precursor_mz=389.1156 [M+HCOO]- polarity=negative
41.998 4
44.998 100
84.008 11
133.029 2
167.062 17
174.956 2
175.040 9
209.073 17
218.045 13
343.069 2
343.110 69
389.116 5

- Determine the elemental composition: C18H17FN2O4
- Peak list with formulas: 343.110 C18H16FN2O4-; 209.073 C10H10FN2O2-; 167.062 C8H8FN2O-
- Which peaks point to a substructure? 41.998 = cyanate
- Functional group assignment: alcohol; urea; benzene ring; furan; aryl fluoride
- Proposed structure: O=C(NCc1ccc(F)cc1)NCC(O)c1ccc(-c2ccco2)o1
- Instrument: Orbitrap ID-X
- Which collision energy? stepped or merged NCE 15/20/60
